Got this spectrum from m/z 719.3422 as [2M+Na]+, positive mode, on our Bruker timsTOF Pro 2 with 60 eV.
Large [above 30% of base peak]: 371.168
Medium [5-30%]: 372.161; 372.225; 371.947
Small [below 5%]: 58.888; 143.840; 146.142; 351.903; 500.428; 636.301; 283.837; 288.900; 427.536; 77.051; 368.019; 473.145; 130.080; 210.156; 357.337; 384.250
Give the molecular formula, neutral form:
C18H22F2N4O
The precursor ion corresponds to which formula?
C36H44F4N8NaO2+
IHD?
9
Propose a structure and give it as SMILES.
Cc1c(C(=O)N2CCN(C(C)c3ccc(F)cc3F)CC2)cnn1C
